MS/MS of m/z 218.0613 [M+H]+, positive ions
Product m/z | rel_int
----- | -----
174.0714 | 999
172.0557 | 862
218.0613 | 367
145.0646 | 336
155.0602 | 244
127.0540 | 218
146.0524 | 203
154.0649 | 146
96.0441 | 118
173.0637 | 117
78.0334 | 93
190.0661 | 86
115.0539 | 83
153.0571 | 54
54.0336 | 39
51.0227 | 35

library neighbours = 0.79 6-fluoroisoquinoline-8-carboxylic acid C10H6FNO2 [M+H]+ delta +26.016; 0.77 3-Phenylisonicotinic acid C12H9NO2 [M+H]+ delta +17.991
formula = C12H8FNO2
neutral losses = CO2 (carbon dioxide) to 174.0714; CH2O2 (formic acid (or H2O + CO)) to 172.0557
smiles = O=C(O)c1ccc(-c2ccncc2)c(F)c1
instrument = Orbitrap ID-X
collision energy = NCE 60
